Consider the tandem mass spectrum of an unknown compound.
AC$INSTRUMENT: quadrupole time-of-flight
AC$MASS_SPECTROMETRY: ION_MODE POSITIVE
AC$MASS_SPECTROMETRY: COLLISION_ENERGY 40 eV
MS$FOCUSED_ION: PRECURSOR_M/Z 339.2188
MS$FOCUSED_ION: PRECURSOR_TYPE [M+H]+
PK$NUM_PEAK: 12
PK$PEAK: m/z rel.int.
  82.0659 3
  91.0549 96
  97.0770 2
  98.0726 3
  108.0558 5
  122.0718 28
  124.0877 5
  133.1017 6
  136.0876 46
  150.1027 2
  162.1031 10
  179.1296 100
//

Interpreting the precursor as [M+H]+ gives M = 339.2188 - 1.0073, i.e. 338.2115 Da.
Only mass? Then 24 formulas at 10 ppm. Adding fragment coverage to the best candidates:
C17H27FN4O2 -0.8 ppm, 100%
C20H26N4O +2.5 ppm, 100%
C13H23FN10 +7.1 ppm, 100%
Tied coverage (C20H26N4O / C13H23FN10). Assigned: C20H26N4O | +2.5 ppm | RDBE 10
Here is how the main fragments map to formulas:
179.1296 C9H15N4+, loss of C11H12O
162.1031 C9H12N3+, loss of C11H15NO
136.0876 C7H10N3+, loss of C13H17NO
133.1017 C10H13+, loss of C10H14N4O
124.0877 C6H10N3+, loss of C14H17NO
122.0718 C6H8N3+, loss of C14H19NO
108.0558 C5H6N3+, loss of C15H21NO
91.0549 C7H7+, loss of C13H20N4O; benzyl/tropylium
The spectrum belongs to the C20H26N4O compound CCCC(C(=O)N1CCCN(c2cccnn2)CC1)c1ccccc1.
